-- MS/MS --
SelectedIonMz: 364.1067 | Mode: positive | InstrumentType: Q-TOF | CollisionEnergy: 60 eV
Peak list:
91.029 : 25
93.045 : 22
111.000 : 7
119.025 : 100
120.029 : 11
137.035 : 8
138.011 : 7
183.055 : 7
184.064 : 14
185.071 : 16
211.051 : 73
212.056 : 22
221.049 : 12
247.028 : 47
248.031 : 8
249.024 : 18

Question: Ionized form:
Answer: [M+H]+
Question: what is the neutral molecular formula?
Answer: C17H18ClN3O4
Question: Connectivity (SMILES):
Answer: O=C(Nc1ccnc(Oc2ccccc2Cl)c1)N1CC(O)CC1CO
